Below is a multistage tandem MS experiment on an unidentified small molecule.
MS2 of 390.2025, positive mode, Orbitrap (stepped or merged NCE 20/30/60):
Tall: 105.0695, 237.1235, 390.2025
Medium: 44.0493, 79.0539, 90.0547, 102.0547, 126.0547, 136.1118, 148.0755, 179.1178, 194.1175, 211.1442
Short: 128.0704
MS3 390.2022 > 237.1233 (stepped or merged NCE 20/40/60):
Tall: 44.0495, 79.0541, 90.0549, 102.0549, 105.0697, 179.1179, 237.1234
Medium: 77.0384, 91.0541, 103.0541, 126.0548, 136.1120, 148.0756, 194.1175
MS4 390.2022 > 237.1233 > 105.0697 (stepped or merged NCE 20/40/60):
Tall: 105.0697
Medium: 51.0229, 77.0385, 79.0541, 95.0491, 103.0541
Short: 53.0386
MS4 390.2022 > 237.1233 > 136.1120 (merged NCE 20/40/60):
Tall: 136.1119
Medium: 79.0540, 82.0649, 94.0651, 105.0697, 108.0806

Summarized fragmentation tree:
C20H28N3O5+ -(C8H11NO2)-> C12H17N2O3+ -(C4H8N2O3)-> C8H9+
C20H28N3O5+ -(C8H11NO2)-> C12H17N2O3+ -(C3H3NO3)-> C9H14N+
ADDUCT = [M+H]+
FORMULA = C20H27N3O5
SMILES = N1(C(=O)Nc2cccc(OC)c2OC)C2CCC1CC1(C2)CN(C)C(=O)CO1
